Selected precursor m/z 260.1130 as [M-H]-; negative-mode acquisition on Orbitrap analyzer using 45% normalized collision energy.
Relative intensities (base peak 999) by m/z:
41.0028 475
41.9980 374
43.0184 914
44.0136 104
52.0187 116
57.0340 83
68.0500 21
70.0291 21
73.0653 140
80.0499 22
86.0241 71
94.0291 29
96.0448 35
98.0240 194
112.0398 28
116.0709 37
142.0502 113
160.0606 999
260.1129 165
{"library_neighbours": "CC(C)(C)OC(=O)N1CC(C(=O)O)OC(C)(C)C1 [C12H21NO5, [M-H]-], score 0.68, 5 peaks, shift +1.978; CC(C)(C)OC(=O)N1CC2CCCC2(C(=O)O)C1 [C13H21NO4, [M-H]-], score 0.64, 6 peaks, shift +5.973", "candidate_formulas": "C10H14F3N5 (+0.6 ppm), C12H20FNO2S (+1.5 ppm), C11H19NO6 (-3.7 ppm), C7H15F4N5O (-3.8 ppm)", "formula": "C11H19NO6", "diagnostic_ions": "41.9980 = cyanate", "smiles": "C1(CO)CN(C(=O)OC(C)(C)C)CC(C(=O)O)O1"}
